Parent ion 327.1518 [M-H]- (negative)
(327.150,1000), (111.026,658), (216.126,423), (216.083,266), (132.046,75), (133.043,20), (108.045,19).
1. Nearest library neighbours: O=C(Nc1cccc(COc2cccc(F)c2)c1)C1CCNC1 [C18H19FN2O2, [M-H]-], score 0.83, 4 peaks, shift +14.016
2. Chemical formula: C19H21FN2O2
3. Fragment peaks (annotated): 216.126 C13H16N2O-, 216.083 C13H11FNO-, 132.046 C8H6NO-, 111.026 C6H4FO-
4. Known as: N-{3-[(3-fluorophenoxy)methyl]phenyl}piperidine-4-carboxamide
5. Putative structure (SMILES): O=C(Nc1cccc(COc2cccc(F)c2)c1)C1CCNCC1
6. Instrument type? Bruker timsTOF Pro 2
7. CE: 20/40/60 eV combined
8. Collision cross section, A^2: 196.1
